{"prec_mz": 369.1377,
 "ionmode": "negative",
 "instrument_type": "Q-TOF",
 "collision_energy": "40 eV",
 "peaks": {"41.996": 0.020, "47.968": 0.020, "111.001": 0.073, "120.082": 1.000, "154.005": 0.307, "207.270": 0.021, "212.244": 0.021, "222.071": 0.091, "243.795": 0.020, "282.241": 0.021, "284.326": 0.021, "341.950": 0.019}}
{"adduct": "[M-H]-", "neutral_mass": "370.1448", "formula": "C21H23ClN2O2", "smiles": "CCc1ccc(NC(=O)C2CCN(C(=O)c3ccc(Cl)cc3)CC2)cc1", "name": "1-(4-chlorobenzoyl)-N-(4-ethylphenyl)piperidine-4-carboxamide"}
